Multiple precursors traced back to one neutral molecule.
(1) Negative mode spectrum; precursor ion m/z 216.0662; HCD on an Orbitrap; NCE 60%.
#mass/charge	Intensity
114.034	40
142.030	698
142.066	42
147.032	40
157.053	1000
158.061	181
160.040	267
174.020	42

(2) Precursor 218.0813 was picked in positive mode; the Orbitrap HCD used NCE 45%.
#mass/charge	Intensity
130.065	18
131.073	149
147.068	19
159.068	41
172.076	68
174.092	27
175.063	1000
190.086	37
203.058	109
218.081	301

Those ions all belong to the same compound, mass 217.0735 from 216.0662 as [M-H]-, 217.0740 from 218.0813 as [M+H]+.
- What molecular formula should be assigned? C12H11NO3
- Product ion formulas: from the [M+H]+ precursor, 203.058 C11H9NO3+; 175.063 C10H9NO2+; 172.076 C11H10NO+; 159.068 C10H9NO+; 131.073 C9H9N+
- Top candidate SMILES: COc1ccc2nc(C)cc(C(=O)O)c2c1
